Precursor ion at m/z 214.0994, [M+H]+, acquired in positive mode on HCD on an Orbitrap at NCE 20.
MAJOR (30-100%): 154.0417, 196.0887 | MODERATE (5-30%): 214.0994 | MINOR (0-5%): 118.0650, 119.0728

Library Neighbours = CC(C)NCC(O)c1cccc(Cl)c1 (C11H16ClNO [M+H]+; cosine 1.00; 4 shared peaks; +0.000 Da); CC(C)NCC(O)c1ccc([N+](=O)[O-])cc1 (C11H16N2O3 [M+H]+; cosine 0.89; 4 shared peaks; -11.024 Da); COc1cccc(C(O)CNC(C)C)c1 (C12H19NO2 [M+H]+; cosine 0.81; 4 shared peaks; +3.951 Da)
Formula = C11H16ClNO
Fragments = 196.0887 C11H15ClN+; 154.0417 C8H9ClN+; 118.0650 C8H8N+
Class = Halobenzenes
Groups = alcohol, secondary amine, benzene ring, aryl chloride
Name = Clorprenaline
Smiles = CC(C)NCC(O)c1ccccc1Cl
